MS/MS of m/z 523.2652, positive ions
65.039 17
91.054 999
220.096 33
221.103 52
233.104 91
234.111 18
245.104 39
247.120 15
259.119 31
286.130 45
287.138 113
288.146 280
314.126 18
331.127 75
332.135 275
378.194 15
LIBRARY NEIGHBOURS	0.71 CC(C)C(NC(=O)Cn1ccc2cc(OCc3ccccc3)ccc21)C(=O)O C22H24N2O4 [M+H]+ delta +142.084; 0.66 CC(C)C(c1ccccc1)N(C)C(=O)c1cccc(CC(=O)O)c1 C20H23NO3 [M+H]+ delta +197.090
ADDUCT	[M+H]+
CANDIDATE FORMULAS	C23H42ClF3O7 (+1.5 ppm), C27H34N6O5 (-2.2 ppm), C20H34ClF3N10O (+4.1 ppm); 145 CHNOPSFCl formulas within 5 ppm
FORMULA	C27H34N6O5
FRAGMENTS	332.135 C15H18N5O4+, 288.146 C14H18N5O2+, 287.138 C16H19N2O3+, 286.130 C14H16N5O2+, 245.104 C12H13N4O2+, 233.104 C11H13N4O2+, 221.103 C10H13N4O2+, 91.054 C7H7+
GROUPS	amide, methoxy, carbamate, benzene ring, piperazine, pyrimidine
SMILES	C(C)(C)(C)NC(=O)C1CN(c2nc(N)c3cc(OC)c(OC)cc3n2)CCN1C(=O)OCc1ccccc1
INSTRUMENT	Orbitrap ID-X
COLLISION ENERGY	NCE 45
